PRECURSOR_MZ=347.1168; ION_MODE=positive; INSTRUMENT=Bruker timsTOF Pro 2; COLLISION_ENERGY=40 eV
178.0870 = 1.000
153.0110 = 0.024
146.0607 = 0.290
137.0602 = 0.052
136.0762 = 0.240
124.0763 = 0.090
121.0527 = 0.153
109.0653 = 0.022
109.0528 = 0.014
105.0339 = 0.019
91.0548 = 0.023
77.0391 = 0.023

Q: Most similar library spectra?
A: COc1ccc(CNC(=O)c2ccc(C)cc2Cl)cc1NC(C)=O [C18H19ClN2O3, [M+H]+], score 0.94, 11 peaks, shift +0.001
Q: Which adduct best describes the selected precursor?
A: [M+H]+
Q: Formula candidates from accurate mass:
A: C18H19ClN2O3 (+3.2 ppm), C10H23ClN4O5S (+5.1 ppm), C12H19F4N2O3P (+7.5 ppm), C11H15F5N4O3 (+8.9 ppm); 91 CHNOPSFCl formulas within 10 ppm
Q: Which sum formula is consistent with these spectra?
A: C18H19ClN2O3
Q: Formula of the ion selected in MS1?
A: C18H20ClN2O3+
Q: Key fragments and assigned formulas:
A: 178.0870 C10H12NO2+; 146.0607 C9H8NO+; 136.0762 C8H10NO+
Q: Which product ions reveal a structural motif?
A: 91.0548 = benzyl/tropylium; 77.0391 = phenyl
Q: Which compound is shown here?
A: 3-chloro-N-[(3-acetamido-4-methoxyphenyl)methyl]-2-methylbenzamide
Q: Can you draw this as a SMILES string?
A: COc1ccc(CNC(=O)c2cccc(Cl)c2C)cc1NC(C)=O
